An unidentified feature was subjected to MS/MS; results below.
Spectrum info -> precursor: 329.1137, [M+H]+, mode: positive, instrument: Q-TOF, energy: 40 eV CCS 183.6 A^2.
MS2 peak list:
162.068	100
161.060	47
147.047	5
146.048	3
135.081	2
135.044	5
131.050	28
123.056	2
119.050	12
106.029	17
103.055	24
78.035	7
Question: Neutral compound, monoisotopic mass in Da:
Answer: 328.1059
Question: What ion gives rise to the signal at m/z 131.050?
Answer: C9H7O+
Question: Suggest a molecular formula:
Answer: C17H16N2O5
Question: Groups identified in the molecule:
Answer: carboxylic acid, amide, methoxy, benzene ring, pyridine
Question: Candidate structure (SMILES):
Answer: COc1cccc2c1OCC(NC(=O)c1ccc(C(=O)O)nc1)C2
Question: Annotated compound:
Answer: 5-[(8-methoxy-3,4-dihydro-2H-1-benzopyran-3-yl)carbamoyl]pyridine-2-carboxylic acid
